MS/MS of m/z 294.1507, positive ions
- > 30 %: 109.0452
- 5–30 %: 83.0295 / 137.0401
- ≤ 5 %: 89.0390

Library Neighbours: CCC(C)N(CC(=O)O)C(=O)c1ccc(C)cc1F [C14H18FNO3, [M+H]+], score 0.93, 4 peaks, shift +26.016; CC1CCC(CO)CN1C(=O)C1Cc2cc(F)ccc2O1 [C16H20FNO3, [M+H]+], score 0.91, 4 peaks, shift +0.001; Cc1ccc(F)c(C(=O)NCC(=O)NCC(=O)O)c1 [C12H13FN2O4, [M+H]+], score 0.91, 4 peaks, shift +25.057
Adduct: [M+H]+
Candidate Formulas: C16H20FNO3 (+2.4 ppm), C12H19N7S (+4.0 ppm), C11H21ClFN5O (+5.3 ppm); 19 CHNOPSFCl formulas within 10 ppm
Formula: C16H20FNO3
Rdbe: 7
Smiles: Cc1cc(F)cc(C(=O)N2CCCC(CCC(=O)O)C2)c1
Name: 3-[1-(3-fluoro-5-methylbenzoyl)piperidin-3-yl]propanoic acid
Instrument: Bruker timsTOF Pro 2
Collision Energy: 60 eV
Ccs: 166.7
